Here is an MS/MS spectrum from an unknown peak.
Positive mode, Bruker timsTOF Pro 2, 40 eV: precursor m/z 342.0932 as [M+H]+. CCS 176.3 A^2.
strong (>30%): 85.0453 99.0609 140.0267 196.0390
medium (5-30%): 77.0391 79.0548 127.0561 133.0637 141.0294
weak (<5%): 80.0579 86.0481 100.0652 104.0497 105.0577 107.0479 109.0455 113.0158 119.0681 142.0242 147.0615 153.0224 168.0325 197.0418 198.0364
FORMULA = C14H14ClF2N5O
GROUPS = amide; benzene ring; aryl chloride
SMILES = O=C(CC1CCC(F)(F)C1)Nc1cc(Cl)ccc1-c1nnn[nH]1
NAME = N-[5-chloro-2-(1H-1,2,3,4-tetrazol-5-yl)phenyl]-2-(3,3-difluorocyclopentyl)acetamide
